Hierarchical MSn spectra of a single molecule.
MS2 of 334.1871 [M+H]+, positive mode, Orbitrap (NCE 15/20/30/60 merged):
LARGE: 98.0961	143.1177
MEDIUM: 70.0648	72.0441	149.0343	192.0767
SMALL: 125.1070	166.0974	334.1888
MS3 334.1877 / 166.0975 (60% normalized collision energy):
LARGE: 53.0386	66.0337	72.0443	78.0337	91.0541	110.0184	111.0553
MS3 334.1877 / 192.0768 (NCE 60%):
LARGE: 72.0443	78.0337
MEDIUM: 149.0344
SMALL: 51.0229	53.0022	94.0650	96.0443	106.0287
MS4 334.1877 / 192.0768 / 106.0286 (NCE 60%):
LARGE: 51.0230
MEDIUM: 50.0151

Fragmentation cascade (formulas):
C16H24N5O3+, minus C8H12N2O2 gives C8H12N3O+
C16H24N5O3+, minus C7H14N2O gives C9H10N3O2+, minus C3H6N2O gives C6H4NO+
Chemical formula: C16H23N5O3
What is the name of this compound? 6-{[(1-ethyl-2-oxopiperidin-3-yl)carbamoyl]amino}-N,N-dimethylpyridine-3-carboxamide
Putative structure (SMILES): CCN1CCCC(NC(=O)Nc2ccc(C(=O)N(C)C)cn2)C1=O
